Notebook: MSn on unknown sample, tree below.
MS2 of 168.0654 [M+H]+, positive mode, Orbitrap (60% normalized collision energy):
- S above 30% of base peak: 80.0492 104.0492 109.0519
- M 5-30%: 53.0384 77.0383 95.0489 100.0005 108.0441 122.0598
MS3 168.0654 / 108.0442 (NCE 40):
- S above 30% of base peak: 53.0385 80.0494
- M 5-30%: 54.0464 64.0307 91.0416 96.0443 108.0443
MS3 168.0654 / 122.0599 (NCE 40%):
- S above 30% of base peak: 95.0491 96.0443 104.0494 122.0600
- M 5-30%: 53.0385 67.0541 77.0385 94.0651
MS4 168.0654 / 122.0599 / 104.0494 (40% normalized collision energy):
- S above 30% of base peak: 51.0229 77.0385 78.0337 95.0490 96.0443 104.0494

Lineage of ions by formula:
C8H10NO3+, minus C2H4O2 gives C6H6NO+
C8H10NO3+, minus CH2O2 gives C7H8NO+, minus H2O gives C7H6N+
Formula	C8H9NO3
Smiles	O=C(O)CCc1ccc(=O)[nH]c1
